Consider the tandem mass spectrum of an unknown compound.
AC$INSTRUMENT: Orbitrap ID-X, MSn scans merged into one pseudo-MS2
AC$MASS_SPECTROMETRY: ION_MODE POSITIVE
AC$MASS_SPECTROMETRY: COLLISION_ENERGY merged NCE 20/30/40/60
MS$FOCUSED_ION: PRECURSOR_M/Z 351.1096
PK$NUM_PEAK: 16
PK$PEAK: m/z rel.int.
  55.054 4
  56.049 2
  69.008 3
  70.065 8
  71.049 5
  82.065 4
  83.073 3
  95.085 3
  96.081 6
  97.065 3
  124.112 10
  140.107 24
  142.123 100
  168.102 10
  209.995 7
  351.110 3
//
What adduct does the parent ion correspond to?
[M+H]+
So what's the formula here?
C13H17F3N4O2S
Please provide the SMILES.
O=C(Nc1nnc(CC(F)(F)F)s1)N1CCCC1C1CCCO1
